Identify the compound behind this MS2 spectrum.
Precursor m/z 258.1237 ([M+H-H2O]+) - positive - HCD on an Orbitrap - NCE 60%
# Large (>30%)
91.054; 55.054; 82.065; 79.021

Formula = C14H17N3O3
Groups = amide; urea; benzene ring; piperidine
Smiles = c1ccccc1CON1C(=O)N2CC1CCC2C(N)=O
